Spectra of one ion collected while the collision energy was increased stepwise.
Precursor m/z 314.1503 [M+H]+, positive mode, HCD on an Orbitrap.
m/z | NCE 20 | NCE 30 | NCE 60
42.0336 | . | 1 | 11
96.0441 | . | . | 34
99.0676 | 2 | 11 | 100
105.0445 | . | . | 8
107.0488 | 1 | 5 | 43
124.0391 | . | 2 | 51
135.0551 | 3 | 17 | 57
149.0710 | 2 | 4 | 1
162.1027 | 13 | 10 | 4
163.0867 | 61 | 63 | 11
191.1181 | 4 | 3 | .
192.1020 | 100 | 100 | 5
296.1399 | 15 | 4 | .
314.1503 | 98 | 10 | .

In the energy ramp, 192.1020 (C11H14NO2+) starts as the base peak and 99.0676 (C5H9NO+) ends as it.
formula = C17H19N3O3
smiles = O=C(COc1ccccc1)NCCCNC(=O)c1ccccn1
